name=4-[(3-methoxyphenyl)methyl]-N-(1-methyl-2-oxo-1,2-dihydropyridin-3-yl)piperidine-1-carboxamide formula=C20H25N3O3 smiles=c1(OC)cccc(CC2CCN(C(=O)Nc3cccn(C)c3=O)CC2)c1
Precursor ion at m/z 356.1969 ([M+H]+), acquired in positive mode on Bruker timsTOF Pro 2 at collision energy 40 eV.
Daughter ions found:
m/z 95.0613 intensidad 6 <C5H7N2+>
m/z 121.0656 intensidad 14 <C8H9O+>
m/z 123.0559 intensidad 7 <C6H7N2O+>
m/z 147.0813 intensidad 10 <C10H11O+>
m/z 151.0512 intensidad 100 <C7H7N2O2+>
m/z 161.0971 intensidad 3 <C11H13O+>
m/z 189.1281 intensidad 3 <C13H17O+>
m/z 206.1545 intensidad 59 <C13H20NO+>
Ion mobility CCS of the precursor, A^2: 194.3
